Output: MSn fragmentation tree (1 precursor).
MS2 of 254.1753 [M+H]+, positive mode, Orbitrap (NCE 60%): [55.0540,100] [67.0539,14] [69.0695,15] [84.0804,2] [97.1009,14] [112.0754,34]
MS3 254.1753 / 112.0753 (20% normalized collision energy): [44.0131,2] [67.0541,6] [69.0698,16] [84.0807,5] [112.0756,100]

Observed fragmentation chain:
C14H24NO3+, minus C8H14O2 gives C6H10NO+
1. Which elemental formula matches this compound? C14H23NO3
2. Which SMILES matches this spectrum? C1CC(NC(=O)C2CCCCCC2)CC1C(=O)O
